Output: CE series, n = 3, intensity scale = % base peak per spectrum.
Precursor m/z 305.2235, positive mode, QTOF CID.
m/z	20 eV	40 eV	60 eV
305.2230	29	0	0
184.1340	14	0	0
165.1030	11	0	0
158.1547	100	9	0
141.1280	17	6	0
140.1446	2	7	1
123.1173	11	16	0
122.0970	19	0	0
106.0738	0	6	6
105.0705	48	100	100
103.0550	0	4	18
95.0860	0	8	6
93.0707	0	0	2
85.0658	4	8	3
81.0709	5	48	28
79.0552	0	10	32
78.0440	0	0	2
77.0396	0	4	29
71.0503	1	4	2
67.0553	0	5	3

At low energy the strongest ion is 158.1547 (C9H20NO+), but at high energy 105.0705 (C8H9+) outgrows it.
- Precursor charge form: [M+H]+
- Assigned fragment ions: 184.1340 C10H18NO2+; 165.1030 C9H13N2O+; 158.1547 C9H20NO+; 141.1280 C9H17O+; 123.1173 C9H15+; 122.0970 C8H12N+; 105.0705 C8H9+; 103.0550 C8H7+
- What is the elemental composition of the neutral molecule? C18H28N2O2
- Annotated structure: Cc1ccccc1CNC(=O)NCC1CCCOC1C(C)C
